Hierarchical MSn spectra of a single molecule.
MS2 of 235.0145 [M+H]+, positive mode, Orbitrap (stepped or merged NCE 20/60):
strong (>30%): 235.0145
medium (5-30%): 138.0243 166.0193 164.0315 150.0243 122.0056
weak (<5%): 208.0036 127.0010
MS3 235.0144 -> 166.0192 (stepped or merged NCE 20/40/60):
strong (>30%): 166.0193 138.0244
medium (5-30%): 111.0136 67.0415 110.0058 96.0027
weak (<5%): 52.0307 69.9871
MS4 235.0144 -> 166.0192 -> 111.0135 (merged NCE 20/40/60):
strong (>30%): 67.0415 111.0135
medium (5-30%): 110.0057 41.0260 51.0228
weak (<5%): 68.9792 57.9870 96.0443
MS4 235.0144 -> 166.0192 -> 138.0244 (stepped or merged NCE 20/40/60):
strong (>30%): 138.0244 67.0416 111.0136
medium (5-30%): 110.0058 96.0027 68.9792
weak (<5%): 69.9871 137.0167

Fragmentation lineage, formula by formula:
C8H6F3N2OS+ -(CF3)-> C7H6N2OS+ -(C2HNO)-> C5H5NS+
C8H6F3N2OS+ -(CF3)-> C7H6N2OS+ -(CO)-> C6H6N2S+
formula	C8H5F3N2OS
class	Organoheterocyclic compounds / Benzothiazoles
smiles	Nc1nc2ccc(OC(F)(F)F)cc2s1
name	riluzole
